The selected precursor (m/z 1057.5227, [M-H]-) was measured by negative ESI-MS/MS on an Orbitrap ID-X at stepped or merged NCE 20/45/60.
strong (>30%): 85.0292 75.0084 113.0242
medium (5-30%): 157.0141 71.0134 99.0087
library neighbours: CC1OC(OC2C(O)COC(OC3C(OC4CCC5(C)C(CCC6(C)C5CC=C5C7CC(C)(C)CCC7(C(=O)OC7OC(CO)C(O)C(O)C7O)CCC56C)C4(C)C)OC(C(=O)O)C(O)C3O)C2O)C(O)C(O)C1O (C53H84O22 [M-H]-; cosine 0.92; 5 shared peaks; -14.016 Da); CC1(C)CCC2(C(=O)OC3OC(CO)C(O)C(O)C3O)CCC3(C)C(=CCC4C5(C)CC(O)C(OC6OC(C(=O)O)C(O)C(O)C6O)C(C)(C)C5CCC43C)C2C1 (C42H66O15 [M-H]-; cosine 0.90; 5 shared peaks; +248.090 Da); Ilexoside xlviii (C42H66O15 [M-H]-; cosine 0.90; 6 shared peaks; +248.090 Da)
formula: C52H82O22
diagnostic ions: 113.0242 = hexuronic-acid or hexose ring fragment
groups: carboxylic acid; ester; alcohol; glycoside
smiles: C12(C)CC(O)C3(C(=O)OC4OC(CO)C(O)C4OC4OC(C)C(OC5OCC(O)C(O)C5O)C(O)C4O)CCC(C)(C)CC3C1=CCC1C3(C)CCC(OC4OC(C(=O)O)C(O)C(O)C4O)C(C)(C)C3CCC12C
